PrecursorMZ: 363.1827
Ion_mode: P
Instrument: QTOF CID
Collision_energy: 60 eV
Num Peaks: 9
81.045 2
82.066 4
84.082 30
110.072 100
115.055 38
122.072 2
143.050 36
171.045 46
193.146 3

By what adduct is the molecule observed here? [M+H]+. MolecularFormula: C21H22N4O2. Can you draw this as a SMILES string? CN(c1cccnn1)C1CCN(C(=O)c2ccc3ccccc3c2O)CC1.
